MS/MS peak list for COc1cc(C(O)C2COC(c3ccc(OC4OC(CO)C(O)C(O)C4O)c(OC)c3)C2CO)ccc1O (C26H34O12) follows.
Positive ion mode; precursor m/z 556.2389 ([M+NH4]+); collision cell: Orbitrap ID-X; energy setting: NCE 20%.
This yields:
  137.0598 (41%)
  153.0546 (10%)
  157.0650 (2%)
  163.0754 (3%)
  175.0756 (22%)
  187.0755 (22%)
  189.0911 (46%)
  205.0862 (14%)
  207.1018 (8%)
  217.0862 (14%)
  219.1019 (3%)
  235.0968 (6%)
  270.0891 (3%)
  271.0969 (4%)
  291.1017 (4%)
  311.1280 (38%)
  323.1279 (29%)
  329.1385 (13%)
  341.1382 (100%)
  359.1485 (8%)
